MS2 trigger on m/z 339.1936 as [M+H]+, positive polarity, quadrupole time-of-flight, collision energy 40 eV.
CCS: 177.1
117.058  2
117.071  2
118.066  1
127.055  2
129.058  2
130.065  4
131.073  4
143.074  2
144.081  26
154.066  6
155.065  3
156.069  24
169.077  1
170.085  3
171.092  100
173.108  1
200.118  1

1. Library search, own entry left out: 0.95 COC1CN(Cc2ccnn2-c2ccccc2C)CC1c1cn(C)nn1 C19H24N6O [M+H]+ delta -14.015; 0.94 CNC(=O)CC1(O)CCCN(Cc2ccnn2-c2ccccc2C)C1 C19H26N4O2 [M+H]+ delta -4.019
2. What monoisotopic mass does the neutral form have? 338.1855
3. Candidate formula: C18H22N6O
4. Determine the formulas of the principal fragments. 171.092 C11H11N2+; 156.069 C10H8N2+; 154.066 C11H8N+
5. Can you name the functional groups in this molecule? methoxy; tertiary amine; benzene ring; pyrrolidine; pyrazole
6. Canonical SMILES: COC1CN(Cc2ccnn2-c2ccccc2C)CC1c1c[nH]nn1
